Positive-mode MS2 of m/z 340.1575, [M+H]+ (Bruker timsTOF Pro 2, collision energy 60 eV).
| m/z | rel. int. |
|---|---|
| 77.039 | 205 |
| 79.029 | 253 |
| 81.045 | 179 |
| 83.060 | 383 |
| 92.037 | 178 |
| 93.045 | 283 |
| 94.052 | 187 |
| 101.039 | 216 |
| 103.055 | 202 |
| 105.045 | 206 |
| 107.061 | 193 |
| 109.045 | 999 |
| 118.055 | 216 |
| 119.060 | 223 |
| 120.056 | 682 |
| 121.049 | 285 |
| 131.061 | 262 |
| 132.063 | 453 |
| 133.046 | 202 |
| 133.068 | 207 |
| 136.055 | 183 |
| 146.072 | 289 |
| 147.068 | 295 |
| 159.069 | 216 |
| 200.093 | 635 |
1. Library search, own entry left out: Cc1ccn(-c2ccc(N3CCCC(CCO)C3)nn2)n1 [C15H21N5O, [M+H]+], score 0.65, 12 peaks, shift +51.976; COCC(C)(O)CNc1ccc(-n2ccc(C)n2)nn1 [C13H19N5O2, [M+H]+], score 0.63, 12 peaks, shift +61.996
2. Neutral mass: 339.1495
3. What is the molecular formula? C18H18FN5O
4. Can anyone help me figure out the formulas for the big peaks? 200.093 C10H10N5+; 120.056 C6H6N3+; 109.045 C7H6F+
5. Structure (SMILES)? n1(-c2ccc(N3CCOC(c4cccc(F)c4)C3)nn2)ccc(C)n1
6. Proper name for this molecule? 2-(3-fluorophenyl)-4-[6-(3-methyl-1H-pyrazol-1-yl)pyridazin-3-yl]morpholine
